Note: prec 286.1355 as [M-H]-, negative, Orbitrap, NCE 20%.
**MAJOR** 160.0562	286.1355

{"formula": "C16H18FN3O", "smiles": "C1CC1C(N)CNC(=O)c1c[nH]cc1-c1ccc(F)cc1"}
